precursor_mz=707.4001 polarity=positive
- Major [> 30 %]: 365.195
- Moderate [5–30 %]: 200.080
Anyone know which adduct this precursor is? [2M+Na]+
What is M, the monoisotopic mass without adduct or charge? 342.2056
Formula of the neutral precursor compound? C19H26N4O2
Formula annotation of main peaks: 365.195 C19H26N4NaO2+, 200.080 C9H11N3NaO+
Proposed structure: COc1ccccc1CCN(C)C(=O)NCc1cn2c(n1)CCCC2
Substance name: 3-({5H,6H,7H,8H-imidazo[1,2-a]pyridin-2-yl}methyl)-1-[2-(2-methoxyphenyl)ethyl]-1-methylurea
Which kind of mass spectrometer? Bruker timsTOF Pro 2
CE: 20/40/60 eV combined
Collision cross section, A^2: 264.6
